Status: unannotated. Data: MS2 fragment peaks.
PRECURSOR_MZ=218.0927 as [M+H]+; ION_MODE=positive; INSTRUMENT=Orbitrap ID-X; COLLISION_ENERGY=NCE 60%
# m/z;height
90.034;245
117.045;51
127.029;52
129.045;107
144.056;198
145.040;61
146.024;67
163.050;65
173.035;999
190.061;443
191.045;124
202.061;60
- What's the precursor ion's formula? C11H12N3O2+
- Molecular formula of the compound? C11H11N3O2
- Ring/double-bond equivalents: 8
- What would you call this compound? 4-(ethylamino)quinazoline-7-carboxylic acid
- Proposed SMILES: CCNc1ncnc2cc(C(=O)O)ccc12
